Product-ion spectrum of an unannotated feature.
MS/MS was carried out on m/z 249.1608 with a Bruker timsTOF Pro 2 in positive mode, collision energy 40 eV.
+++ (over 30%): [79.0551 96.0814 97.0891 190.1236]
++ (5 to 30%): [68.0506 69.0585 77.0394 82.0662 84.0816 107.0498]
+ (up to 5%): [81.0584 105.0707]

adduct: [M+H]+
formula: C14H20N2O2
groups: amide; tertiary amine; benzene ring; pyrrolidine
smiles: CNC(=O)CN1CCCC1COc1ccccc1
